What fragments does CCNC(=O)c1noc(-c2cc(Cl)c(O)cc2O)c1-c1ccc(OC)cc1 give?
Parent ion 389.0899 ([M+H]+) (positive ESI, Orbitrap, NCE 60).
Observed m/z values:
**strong [above 30% of base peak]** 170.9844
**medium [5-30%]** 105.0571, 133.0520, 135.0440, 146.0598, 148.0755, 154.9895, 174.0551, 182.9845, 240.0656, 274.0278, 275.0357, 282.0775, 289.0273, 302.0227, 303.0308
